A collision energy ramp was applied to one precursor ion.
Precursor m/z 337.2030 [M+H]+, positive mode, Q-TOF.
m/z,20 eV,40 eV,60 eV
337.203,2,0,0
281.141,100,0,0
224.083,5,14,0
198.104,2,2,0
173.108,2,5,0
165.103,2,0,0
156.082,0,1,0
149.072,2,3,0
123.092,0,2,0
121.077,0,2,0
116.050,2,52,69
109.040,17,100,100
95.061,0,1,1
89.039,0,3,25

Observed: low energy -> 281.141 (C16H17N4O+) base peak; high energy -> 109.040 (C5H5N2O+) base peak.
Main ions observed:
281.141 C16H17N4O+; 224.083 C13H10N3O+; 116.050 C8H6N+; 109.040 C5H5N2O+; 89.039 C7H5+
Provide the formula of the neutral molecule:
C20H24N4O
Elucidated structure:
C=CCN(Cc1cccc(C#N)c1)C(=O)c1cc(C)n(C(C)(C)C)n1
